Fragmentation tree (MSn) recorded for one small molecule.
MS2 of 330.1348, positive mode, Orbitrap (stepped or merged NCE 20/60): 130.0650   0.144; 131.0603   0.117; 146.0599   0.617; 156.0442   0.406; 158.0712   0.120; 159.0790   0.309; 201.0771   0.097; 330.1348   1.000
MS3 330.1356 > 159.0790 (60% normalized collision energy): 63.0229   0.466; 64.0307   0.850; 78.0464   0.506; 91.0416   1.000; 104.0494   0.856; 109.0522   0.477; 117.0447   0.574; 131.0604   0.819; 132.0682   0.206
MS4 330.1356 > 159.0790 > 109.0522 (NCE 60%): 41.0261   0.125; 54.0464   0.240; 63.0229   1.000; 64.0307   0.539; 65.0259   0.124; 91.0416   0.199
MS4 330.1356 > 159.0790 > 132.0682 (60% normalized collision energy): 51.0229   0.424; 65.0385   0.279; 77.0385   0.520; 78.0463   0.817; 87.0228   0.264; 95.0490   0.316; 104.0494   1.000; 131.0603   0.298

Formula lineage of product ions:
C19H16N5O+ -(C10H7N2O)-> C9H9N3+ -(CHN)-> C8H8N2+
ADDUCT	[M+H]+
FORMULA	C19H15N5O
SMILES	O=C(NCc1ccnc(-n2ccnc2)c1)c1cncc2ccccc12
